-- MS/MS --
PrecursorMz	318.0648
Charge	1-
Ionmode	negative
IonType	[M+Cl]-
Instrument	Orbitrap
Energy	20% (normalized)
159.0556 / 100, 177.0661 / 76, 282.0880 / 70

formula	C15H13N3O3
precursor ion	C15H13ClN3O3-
fragments	282.0880 C15H12N3O3-
smiles	CN1C(=O)c2ccccc2NC1c1ccc([N+](=O)[O-])cc1
